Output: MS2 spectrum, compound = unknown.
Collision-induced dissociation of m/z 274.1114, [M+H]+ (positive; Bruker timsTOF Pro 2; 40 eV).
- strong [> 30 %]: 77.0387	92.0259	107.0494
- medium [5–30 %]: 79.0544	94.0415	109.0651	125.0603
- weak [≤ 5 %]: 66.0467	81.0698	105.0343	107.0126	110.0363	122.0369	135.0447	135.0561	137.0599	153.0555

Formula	C12H19NO4S
Rdbe	4
Smiles	COc1ccc(OC)c(S(=O)(=O)NCC(C)C)c1
